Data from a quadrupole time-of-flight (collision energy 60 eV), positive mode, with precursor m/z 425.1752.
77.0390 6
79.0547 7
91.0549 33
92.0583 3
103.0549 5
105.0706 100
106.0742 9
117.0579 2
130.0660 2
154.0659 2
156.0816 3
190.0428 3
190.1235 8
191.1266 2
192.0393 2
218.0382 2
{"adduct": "[M+H]+", "formula": "C23H25ClN4O2", "precursor_ion": "C23H26ClN4O2+", "groups": "tertiary amine, benzene ring, morpholine, aryl chloride", "smiles": "O=c1c(Cl)c(NCc2ccccc2CN2CCOCC2)cnn1Cc1ccccc1", "name": "2-benzyl-4-chloro-5-[({2-[(morpholin-4-yl)methyl]phenyl}methyl)amino]-2,3-dihydropyridazin-3-one"}
